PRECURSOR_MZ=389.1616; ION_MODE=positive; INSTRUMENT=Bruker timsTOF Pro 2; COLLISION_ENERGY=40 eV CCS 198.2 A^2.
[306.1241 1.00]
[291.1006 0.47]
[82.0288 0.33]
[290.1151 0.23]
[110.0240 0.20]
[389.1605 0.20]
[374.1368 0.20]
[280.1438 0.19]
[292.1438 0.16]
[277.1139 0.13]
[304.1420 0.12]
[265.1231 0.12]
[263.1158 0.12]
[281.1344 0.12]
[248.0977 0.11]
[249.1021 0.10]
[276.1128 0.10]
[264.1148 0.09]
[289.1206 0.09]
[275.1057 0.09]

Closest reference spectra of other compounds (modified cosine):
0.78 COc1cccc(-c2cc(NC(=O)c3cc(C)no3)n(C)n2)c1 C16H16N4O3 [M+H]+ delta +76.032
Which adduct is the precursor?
[M+H]+
Formula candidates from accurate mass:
C18H29Cl2F3O (-1.1 ppm), C11H23ClF2N8O3 (-1.7 ppm), C22H20N4O3 (+2.0 ppm), C8H22F5N8O2P (+5.1 ppm), C12H26FN4O7P (+5.2 ppm); 117 CHNOPSFCl formulas within 10 ppm
Empirical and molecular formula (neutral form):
C22H20N4O3
Calculated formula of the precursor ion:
C22H21N4O3+
Major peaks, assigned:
374.1368 C21H18N4O3+; 306.1241 C18H16N3O2+; 280.1438 C17H18N3O+; 276.1128 C17H14N3O+; 264.1148 C16H14N3O+; 249.1021 C16H13N2O+; 110.0240 C5H4NO2+; 82.0288 C4H4NO+
In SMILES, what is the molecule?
c1cccc(OC)c1-c1cc(NC(=O)c2cc(C)no2)n(-c2ccc(C)cc2)n1
